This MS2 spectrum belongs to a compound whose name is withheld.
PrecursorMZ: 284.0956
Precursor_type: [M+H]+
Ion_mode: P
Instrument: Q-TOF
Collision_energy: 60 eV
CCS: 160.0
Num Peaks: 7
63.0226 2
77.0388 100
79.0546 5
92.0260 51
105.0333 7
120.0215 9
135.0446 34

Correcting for [M+H]+, the parent compound comes out at 284.0956 - 1.0073 = 283.0883 Da.
Taking C13H17NO4S from the 26 candidates at 10 ppm (+1.7 ppm error, RDBE 6).
Peak-by-peak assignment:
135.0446 C8H7O2+, loss of C5H11NO2S; methylenedioxybenzyl or methoxybenzoyl
120.0215 C7H4O2+, loss of C6H14NO2S
105.0333 C7H5O+, loss of C6H13NO3S; benzoyl
92.0260 C6H4O+, loss of C7H14NO3S
79.0546 C6H7+, loss of C7H11NO4S
77.0388 C6H5+, loss of C7H13NO4S; phenyl
Conclusion: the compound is COc1ccccc1C(=O)NC(CCSC)C(=O)O, formula C13H17NO4S.
